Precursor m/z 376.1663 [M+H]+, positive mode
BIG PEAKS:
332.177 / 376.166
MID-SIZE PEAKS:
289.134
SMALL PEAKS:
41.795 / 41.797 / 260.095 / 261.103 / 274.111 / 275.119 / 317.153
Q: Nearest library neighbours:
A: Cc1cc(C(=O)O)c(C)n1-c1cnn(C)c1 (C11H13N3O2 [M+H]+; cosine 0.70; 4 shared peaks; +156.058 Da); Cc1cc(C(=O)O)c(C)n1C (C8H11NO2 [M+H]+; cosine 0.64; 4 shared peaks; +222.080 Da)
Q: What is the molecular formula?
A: C19H22FN3O4
Q: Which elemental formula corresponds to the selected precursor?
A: C19H23FN3O4+
Q: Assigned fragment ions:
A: 332.177 C18H23FN3O2+; 289.134 C16H18FN2O2+; 274.111 C15H15FN2O2+
Q: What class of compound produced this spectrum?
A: Quinoline carboxylic acids
Q: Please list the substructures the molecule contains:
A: carboxylic acid, methoxy, secondary amine, aniline nitrogen, benzene ring, pyridine, piperazine
Q: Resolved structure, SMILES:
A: O=c1c(C(=O)O)cn(C2CC2)c2c(OC)c(N3CCNC(C)C3)c(F)cc12
Q: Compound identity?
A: Gatifloxacin
Q: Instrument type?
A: Orbitrap ID-X
Q: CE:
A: NCE 20%
